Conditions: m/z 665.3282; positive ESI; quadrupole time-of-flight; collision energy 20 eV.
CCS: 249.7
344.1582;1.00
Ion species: [2M+Na]+
Molecular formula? C16H23N3O4
Q: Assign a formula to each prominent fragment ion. 344.1582 C16H23N3NaO4+
